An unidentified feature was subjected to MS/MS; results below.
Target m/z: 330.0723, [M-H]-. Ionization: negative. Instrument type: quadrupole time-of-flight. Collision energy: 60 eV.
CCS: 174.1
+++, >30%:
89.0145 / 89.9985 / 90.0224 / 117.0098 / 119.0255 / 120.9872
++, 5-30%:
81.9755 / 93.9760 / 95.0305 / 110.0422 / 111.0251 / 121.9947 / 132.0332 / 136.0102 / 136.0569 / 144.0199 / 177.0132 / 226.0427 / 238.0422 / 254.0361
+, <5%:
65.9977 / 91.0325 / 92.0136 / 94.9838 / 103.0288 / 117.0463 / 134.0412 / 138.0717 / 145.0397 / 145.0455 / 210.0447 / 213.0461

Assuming [M-H]-, what neutral mass results? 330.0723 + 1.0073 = 331.0796 Da.
72 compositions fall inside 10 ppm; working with C16H14FN3O2S (+1.5 ppm; RDBE 11).
Going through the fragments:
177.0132 C8H5N2OS-, loss of C8H8FNO
136.0102 C6H4N2S-, loss of C10H9FNO2
121.9947 C5H2N2S-, loss of C11H11FNO2
119.0255 C6H3N2O-, loss of C10H10FNOS
117.0098 C6HN2O-, loss of C10H12FNOS
90.0224 C5H2N2-, loss of C11H11FNO2S
89.0145 C5HN2-, loss of C11H12FNO2S
Which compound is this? 5-cyano-N-ethyl-N-(4-fluorophenyl)-6-(methylsulfanyl)-2-oxo-1,2-dihydropyridine-3-carboxamide, C16H14FN3O2S, SMILES CCN(C(=O)c1cc(C#N)c(SC)[nH]c1=O)c1ccc(F)cc1.
